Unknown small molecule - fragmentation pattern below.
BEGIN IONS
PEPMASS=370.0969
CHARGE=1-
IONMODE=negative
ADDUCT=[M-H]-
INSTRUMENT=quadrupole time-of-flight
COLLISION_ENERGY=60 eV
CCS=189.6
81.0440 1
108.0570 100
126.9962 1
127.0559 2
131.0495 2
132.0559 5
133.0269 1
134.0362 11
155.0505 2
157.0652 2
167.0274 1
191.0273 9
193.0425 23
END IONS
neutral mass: 371.1037
precursor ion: C19H17ClN3O3-
fragments: 193.0425 C11H10ClO-, 191.0273 C11H8ClO-, 134.0362 C6H4N3O-, 132.0559 C7H6N3-, 108.0570 C5H6N3-
formula: C19H18ClN3O3
rdbe: 12
groups: amide, benzene ring, pyridine, aryl chloride
smiles: C1COc2ccc(Cl)cc2C12CC2C(=O)Nc1cccnc1NC(C)=O
